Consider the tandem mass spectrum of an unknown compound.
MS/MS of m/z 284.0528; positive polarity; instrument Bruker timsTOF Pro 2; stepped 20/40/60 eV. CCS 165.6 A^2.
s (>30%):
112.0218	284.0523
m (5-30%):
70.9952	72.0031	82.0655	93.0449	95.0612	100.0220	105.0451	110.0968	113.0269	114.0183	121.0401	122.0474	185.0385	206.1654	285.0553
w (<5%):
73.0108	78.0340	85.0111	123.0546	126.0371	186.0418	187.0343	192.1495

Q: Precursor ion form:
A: [M+H]+
Q: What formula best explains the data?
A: C11H13N3O2S2
Q: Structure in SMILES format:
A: Cc1csc(CNc2ccc(S(C)(=O)=O)nc2)n1
